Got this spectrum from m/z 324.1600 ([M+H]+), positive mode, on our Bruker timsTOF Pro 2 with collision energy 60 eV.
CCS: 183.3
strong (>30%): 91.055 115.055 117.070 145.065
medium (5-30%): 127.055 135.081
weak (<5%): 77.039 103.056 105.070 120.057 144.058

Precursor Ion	C20H22NO3+
Formula	C20H21NO3
Rdbe	11
Groups	amide, methoxy, benzene ring, furan
Smiles	COc1cc(CC(=O)NC(C)c2cc3ccccc3o2)ccc1C
